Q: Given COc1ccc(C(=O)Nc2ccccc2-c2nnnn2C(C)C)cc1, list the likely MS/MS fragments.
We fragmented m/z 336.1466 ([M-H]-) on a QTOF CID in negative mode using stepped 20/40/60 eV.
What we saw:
<productMz>117.045 131.049 158.036 158.073 235.051 250.061 251.083 264.077 266.094 294.101 308.139 336.146</productMz>
<ab>0.02 0.07 0.25 0.13 0.12 0.04 0.07 0.03 0.11 0.06 0.03 1.00</ab>
Ion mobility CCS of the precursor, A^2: 190.7
